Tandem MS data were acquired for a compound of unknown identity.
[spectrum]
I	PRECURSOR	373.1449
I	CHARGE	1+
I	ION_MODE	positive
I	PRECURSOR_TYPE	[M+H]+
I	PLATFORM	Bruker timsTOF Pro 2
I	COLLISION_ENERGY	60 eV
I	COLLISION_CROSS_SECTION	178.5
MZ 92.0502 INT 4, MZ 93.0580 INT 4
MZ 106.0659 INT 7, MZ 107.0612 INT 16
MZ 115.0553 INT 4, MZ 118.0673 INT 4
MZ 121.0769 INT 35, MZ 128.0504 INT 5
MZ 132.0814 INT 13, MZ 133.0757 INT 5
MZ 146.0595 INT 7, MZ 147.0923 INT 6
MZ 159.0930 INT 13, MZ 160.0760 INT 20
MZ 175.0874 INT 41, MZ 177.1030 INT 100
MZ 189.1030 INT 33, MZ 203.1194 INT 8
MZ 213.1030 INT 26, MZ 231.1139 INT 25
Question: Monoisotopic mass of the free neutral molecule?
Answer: 372.1368
Question: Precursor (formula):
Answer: C17H21N6O2S+
Question: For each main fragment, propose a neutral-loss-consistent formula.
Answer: 213.1030 C13H13N2O+, 189.1030 C11H13N2O+, 177.1030 C10H13N2O+, 175.0874 C10H11N2O+, 121.0769 C7H9N2+
Question: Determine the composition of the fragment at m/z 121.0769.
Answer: C7H9N2+
Question: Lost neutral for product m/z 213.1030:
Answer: C4H8N4OS
Question: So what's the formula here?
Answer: C17H20N6O2S
Question: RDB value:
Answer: 11
Question: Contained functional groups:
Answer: amide; lactam; thioether; benzene ring
Question: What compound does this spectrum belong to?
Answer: 3-[(1-cyclopropyl-1H-1,2,3,4-tetrazol-5-yl)sulfanyl]-N-[4-(2-oxopyrrolidin-1-yl)phenyl]propanamide
Question: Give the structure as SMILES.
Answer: O=C(CCSc1nnnn1C1CC1)Nc1ccc(N2CCCC2=O)cc1
